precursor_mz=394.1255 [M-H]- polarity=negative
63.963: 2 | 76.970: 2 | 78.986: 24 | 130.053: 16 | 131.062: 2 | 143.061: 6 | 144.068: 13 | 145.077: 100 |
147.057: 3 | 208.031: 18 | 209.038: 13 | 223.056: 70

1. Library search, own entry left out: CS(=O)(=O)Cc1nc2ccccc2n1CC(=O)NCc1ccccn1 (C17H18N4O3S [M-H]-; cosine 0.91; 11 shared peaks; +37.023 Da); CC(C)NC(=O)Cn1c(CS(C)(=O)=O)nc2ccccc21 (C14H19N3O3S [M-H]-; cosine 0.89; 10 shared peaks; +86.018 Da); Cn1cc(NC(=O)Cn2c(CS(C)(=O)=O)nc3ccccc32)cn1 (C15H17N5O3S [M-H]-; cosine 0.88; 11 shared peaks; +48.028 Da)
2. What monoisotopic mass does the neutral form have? 395.1337
3. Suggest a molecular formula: C18H25N3O3S2
4. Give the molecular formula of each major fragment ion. 209.038 C9H9N2O2S-, 208.031 C9H8N2O2S-, 145.077 C9H9N2-, 143.061 C9H7N2-, 78.986 CH3O2S-
5. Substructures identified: amide; sulfone; thioether; benzene ring; imidazole
6. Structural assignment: CCSC1CCC(NC(=O)Cn2c(CS(C)(=O)=O)nc3ccccc32)C1
7. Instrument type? Bruker timsTOF Pro 2
8. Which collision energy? 40 eV
9. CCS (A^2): 206.3
